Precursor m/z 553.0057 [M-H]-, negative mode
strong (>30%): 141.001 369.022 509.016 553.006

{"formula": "C21H13ClF6N2O5S", "precursor_ion": "C21H12ClF6N2O5S-", "fragments": "509.016 C20H12ClF6N2O3S-; 141.001 C6H5O2S-", "smiles": "O=C(O)c1ccc(S(=O)(=O)N(Cc2ccc(OC(F)(F)F)cc2)c2ncc(C(F)(F)F)cc2Cl)cc1", "instrument": "Orbitrap ID-X", "collision_energy": "NCE 20"}
